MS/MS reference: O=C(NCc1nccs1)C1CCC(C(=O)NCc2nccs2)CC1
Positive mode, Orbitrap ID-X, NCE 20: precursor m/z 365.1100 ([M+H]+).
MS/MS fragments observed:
{81.0699 = 2 C6H9+, 98.0058 = 7 C4H4NS+, 115.0323 = 100 C4H7N2S+, 205.0796 = 3 C11H13N2S+, 223.0901 = 95 C11H15N2OS+, 251.0850 = 42 C12H15N2O2S+, 347.0995 = 5 C16H19N4OS2+, 365.1098 = 9 C16H21N4O2S2+}
